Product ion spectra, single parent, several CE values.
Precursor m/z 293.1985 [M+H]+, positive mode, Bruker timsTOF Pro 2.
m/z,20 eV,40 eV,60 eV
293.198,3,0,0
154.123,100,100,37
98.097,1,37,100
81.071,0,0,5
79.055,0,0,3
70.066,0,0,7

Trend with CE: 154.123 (C9H16NO+) dominant early, 98.097 (C6H12N+) dominant late.
Write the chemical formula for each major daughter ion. 154.123 C9H16NO+; 98.097 C6H12N+. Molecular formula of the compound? C15H24N4O2. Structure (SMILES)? CCC(=O)Nc1cnn(CC2CCCCN2C(=O)CC)c1.
